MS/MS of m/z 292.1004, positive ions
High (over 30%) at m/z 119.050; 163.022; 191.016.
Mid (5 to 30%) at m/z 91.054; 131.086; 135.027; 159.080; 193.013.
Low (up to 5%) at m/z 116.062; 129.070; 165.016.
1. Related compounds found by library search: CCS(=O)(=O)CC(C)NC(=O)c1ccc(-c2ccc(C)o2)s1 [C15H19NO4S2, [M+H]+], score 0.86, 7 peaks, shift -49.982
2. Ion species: [M+H]+
3. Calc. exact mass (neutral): 291.0929
4. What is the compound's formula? C15H17NO3S
5. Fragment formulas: 191.016 C10H7O2S+, 163.022 C9H7OS+, 135.027 C8H7S+
6. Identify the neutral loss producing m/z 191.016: C5H11NO
7. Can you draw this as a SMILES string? Cc1ccc(-c2ccc(C(=O)NCC3(CO)CC3)s2)o1
8. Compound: N-{[1-(hydroxymethyl)cyclopropyl]methyl}-5-(5-methylfuran-2-yl)thiophene-2-carboxamide
9. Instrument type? Bruker timsTOF Pro 2
10. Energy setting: 40 eV
11. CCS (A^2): 169.9
